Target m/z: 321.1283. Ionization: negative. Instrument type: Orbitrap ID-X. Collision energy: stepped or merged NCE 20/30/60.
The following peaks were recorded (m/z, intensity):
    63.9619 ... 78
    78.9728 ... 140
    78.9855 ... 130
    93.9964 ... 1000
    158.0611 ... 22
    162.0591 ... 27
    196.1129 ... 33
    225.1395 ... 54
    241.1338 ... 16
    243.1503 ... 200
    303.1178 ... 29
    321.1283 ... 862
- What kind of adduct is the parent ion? [M-H]-
- Give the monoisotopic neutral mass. 322.1351
- Annotated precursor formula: C16H21N2O3S-
- The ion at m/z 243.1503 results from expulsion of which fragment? CH2O2S
- Top-ranked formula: C16H22N2O3S
- Note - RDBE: 7
- What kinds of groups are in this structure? amide; sulfonamide; benzene ring; piperidine
- Elucidated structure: CS(=O)(=O)N1CCC(C(=O)NC2(c3ccccc3)CC2)CC1
